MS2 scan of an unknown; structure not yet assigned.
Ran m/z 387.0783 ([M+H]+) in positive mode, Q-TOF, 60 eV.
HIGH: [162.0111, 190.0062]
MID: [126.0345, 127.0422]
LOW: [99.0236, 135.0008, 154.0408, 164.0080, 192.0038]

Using [M+H]+, the arithmetic 387.0783 - 1.0073 gives 386.0710 Da for M.
Formula: C19H16Cl2N4O, +2.3 ppm, RDBE 13 (one of 201 candidates at 10 ppm).
Working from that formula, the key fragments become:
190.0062 C10H5ClNO+, loss of C9H12ClN3
162.0111 C9H5ClN+, loss of C10H12ClN3O
127.0422 C9H5N+, loss of C10H12Cl2N3O
126.0345 C9H4N+, loss of C10H13Cl2N3O
Fragment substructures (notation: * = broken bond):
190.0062 *C(=O)c1ccc(Cl)c2cccnc12
162.0111 *c1ccc(Cl)c2cccnc12
127.0422 *c1ccc(*)c2ncccc12
126.0345 *c1ccc(*)c2ncccc12
ID: O=C(c1ccc(Cl)c2cccnc12)N1CCN(c2ccncc2Cl)CC1  FORMULA: C19H16Cl2N4O
